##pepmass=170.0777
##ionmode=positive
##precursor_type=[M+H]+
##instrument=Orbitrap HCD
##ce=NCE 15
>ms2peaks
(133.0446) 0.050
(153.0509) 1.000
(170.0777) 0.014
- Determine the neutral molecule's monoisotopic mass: 169.0703
- Molecular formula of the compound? C9H9F2N
- Unsaturation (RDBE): 5
- Which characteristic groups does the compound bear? primary amine; benzene ring; aryl fluoride
- Molecular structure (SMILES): NC1CC1c1ccc(F)c(F)c1
